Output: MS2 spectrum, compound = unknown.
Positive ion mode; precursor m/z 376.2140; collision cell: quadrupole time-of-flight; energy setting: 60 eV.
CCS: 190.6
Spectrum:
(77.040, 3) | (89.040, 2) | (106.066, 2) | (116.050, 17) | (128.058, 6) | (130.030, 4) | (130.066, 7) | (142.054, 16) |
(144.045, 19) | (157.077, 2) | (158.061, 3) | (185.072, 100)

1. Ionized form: [M+H]+
2. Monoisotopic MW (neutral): 375.2059
3. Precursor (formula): C22H26N5O+
4. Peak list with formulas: 185.072 C11H9N2O+; 142.054 C9H6N2+; 130.066 C9H8N+; 116.050 C8H6N+
5. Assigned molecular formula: C22H25N5O
6. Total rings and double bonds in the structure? 13
7. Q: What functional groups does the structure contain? amide; tertiary amine; benzene ring; pyridine; piperazine; pyrazole
8. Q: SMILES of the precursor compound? CC(c1ccccn1)N1CCN(C(=O)c2cn(C)nc2-c2ccccc2)CC1
